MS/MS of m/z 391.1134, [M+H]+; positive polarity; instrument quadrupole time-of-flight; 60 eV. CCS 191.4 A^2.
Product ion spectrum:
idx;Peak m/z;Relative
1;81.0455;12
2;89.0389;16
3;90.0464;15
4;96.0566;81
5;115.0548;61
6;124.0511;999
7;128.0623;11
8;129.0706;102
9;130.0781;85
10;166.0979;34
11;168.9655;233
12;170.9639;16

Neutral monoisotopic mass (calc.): 390.1055
Calculated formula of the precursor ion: C18H24BrN4O+
Annotate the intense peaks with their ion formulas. 168.9655 C7H6Br+; 129.0706 C10H9+; 124.0511 C5H6N3O+
Which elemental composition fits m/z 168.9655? C7H6Br+
For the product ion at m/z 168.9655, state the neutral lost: C11H18N4O
Based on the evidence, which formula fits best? C18H23BrN4O
RDBE: 9
Anyone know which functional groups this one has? urea, benzene ring, pyrazole, aryl bromide
Which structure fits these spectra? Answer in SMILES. Cc1cc(NC(=O)N2CC(Cc3ccccc3Br)C2)nn1C(C)C
